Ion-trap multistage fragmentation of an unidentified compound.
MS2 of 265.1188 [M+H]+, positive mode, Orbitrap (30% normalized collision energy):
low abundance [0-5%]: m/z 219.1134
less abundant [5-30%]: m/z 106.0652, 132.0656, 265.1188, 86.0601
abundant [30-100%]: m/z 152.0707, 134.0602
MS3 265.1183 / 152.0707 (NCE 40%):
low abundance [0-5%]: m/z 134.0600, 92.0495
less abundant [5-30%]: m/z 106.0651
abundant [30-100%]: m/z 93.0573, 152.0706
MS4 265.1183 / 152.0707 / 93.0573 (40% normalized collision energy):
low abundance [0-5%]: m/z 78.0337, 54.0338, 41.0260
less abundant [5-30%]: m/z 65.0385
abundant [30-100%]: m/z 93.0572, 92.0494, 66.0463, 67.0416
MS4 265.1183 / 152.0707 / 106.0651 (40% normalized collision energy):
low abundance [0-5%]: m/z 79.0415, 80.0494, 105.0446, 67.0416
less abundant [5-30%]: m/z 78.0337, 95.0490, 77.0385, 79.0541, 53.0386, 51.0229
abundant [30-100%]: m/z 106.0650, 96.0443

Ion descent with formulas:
C13H17N2O4+, minus C5H7NO2 gives C8H10NO2+, minus C2H3O2 gives C6H7N+
C13H17N2O4+, minus C5H7NO2 gives C8H10NO2+, minus CH2O2 gives C7H8N+
1. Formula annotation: C13H16N2O4
2. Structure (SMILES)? O=C(O)C1COCCN1C(=O)CCc1cccnc1
